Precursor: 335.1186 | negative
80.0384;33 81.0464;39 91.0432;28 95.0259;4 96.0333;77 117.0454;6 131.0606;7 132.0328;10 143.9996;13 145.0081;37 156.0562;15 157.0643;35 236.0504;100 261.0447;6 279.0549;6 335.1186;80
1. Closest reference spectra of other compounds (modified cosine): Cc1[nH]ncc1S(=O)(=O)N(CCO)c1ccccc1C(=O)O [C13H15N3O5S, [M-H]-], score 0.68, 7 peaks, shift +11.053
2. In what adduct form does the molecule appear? [M-H]-
3. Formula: C15H20N4O3S
4. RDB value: 8
5. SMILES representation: CCC(C)NC(=O)c1ccccc1NS(=O)(=O)c1cn(C)cn1
6. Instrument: Bruker timsTOF Pro 2
7. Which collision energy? 40 eV
8. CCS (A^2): 179.1
